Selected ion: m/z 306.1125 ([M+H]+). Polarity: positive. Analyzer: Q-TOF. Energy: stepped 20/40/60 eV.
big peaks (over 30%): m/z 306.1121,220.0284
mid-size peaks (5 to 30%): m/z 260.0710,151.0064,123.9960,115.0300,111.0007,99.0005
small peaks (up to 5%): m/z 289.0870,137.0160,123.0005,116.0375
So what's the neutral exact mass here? 305.1043. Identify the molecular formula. C14H16ClN5O. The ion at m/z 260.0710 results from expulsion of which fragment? C2H6O. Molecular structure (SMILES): Cc1nn(-c2cccc(Cl)c2)nc1C(=O)N1CCC(N)C1.
